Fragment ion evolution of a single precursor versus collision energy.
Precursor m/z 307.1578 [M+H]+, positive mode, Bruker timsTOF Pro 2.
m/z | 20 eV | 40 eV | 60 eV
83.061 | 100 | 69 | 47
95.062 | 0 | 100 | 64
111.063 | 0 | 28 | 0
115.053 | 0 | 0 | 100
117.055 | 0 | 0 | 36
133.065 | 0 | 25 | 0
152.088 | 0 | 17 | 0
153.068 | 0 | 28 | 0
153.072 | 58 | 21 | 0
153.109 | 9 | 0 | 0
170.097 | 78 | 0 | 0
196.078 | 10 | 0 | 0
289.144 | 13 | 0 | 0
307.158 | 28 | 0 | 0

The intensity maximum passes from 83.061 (C4H7N2+) at low energy to 115.053 (C9H7+) at high energy.
Anyone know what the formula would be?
C15H19FN4O2
Resolved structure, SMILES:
CC(O)C(NC(=O)NCc1cnn(C)c1)c1ccccc1F
Give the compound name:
1-[1-(2-fluorophenyl)-2-hydroxypropyl]-3-[(1-methyl-1H-pyrazol-4-yl)methyl]urea
